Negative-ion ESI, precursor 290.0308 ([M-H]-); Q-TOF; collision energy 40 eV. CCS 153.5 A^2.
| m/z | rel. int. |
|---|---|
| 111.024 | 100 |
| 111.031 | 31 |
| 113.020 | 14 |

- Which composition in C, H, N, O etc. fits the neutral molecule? C11H11F2NO4S
- Output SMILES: O=C(O)C1CCCN1S(=O)(=O)c1c(F)cccc1F
